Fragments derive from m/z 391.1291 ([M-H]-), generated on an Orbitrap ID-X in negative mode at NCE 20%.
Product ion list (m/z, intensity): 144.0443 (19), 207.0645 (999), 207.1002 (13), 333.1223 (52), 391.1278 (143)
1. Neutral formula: C22H20N2O5
2. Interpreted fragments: 333.1223 C20H17N2O3-; 207.0645 C11H11O4-
3. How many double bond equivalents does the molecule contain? 14
4. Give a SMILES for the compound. CC1(C)CC(=O)c2c(O)cc(OCC(=O)Nc3cccc4ncccc34)cc2O1
5. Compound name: 2-[(5-hydroxy-2,2-dimethyl-4-oxo-3,4-dihydro-2H-chromen-7-yl)oxy]-N-(5-quinolinyl)acetamide
